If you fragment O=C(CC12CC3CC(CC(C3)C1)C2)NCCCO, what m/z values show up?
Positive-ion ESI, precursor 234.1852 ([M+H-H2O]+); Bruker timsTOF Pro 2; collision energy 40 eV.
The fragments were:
strong (>30%): 135.1173
medium (5-30%): 77.0393 107.0879 234.1823
weak (<5%): 91.0561 93.0712
Ion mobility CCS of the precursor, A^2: 155.6
